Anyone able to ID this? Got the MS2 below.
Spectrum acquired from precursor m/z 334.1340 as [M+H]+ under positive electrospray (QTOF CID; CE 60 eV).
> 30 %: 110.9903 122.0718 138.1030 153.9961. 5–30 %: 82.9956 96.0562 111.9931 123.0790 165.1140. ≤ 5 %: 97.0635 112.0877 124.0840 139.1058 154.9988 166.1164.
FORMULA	C15H19N5O2S
SMILES	c1(C(N)=O)ccc(C(=O)N2CCn3c(C(C)C)nnc3C2C)s1
